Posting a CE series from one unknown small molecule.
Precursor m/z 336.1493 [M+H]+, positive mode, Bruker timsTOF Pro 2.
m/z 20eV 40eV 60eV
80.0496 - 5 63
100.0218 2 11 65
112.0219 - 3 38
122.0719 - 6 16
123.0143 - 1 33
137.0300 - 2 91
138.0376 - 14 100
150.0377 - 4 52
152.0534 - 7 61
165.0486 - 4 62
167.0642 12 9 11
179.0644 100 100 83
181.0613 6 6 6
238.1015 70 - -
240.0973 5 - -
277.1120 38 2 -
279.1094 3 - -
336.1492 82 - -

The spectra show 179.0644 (C9H11N2S+) as the strongest signal at low energy, with 138.0376 (C7H8NS+) taking its place at high energy.
1. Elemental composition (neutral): C15H21N5O2S
2. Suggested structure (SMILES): CCc1nc(CN2CCC(NC(C)=O)(c3nc(C)cs3)C2)no1
